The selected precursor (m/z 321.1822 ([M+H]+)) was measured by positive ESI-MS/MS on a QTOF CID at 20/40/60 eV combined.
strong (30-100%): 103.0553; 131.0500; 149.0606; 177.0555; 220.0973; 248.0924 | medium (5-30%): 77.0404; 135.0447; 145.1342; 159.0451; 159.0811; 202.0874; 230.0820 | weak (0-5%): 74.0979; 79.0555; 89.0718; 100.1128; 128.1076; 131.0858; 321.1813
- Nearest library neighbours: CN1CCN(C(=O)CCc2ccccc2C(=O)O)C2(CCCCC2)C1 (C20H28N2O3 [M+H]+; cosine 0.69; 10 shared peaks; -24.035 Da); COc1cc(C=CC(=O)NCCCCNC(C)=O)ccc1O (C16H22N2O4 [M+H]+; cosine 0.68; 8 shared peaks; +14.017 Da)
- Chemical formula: C17H24N2O4
- Peak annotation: 248.0924 C13H14NO4+, 220.0973 C12H14NO3+, 131.0500 C9H7O+
- SMILES: c1ccc(CCC(=O)NC(C)C(=O)NC(C)(C)C)c(C(=O)O)c1
